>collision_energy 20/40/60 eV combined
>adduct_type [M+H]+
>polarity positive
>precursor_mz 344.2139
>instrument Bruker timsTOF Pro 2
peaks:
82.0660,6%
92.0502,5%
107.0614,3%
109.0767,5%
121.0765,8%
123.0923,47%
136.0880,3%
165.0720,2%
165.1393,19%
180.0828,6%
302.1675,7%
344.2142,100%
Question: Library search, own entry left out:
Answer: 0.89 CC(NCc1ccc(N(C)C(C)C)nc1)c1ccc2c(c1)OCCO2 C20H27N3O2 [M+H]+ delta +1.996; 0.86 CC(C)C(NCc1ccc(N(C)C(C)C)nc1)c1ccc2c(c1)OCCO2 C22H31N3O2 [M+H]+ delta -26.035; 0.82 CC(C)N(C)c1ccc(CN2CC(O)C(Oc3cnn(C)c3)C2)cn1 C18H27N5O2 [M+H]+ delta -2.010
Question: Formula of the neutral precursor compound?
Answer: C20H26FN3O
Question: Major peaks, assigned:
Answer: 302.1675 C17H21FN3O+; 180.0828 C10H11FNO+; 121.0765 C7H9N2+; 82.0660 C5H8N+
Question: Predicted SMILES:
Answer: CC(C)N(C)c1ccc(CNC2CCCOc3c(F)cccc32)cn1
Question: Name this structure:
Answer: 5-{[(9-fluoro-2,3,4,5-tetrahydro-1-benzoxepin-5-yl)amino]methyl}-N-methyl-N-(propan-2-yl)pyridin-2-amine
